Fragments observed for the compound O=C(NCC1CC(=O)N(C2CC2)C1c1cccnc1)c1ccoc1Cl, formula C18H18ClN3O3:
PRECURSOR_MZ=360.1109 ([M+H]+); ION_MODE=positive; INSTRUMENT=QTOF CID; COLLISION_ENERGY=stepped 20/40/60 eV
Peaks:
[m/z:72.985, rel:4.2, assignment:C3H2Cl+ | m/z:86.964, rel:9.1 | m/z:91.055, rel:2.7 | m/z:100.979, rel:2.2, assignment:C4H2ClO+ | m/z:117.058, rel:3.5, assignment:C8H7N+ | m/z:118.066, rel:31.0, assignment:C8H8N+ | m/z:128.975, rel:100.0, assignment:C5H2ClO2+ | m/z:130.066, rel:6.0, assignment:C9H8N+ | m/z:146.061, rel:14.8, assignment:C9H8NO+ | m/z:158.061, rel:3.8, assignment:C10H8NO+ | m/z:203.119, rel:45.9, assignment:C12H15N2O+ | m/z:303.054, rel:3.2, assignment:C15H12ClN2O3+ | m/z:360.112, rel:62.9, assignment:C18H19ClN3O3+]
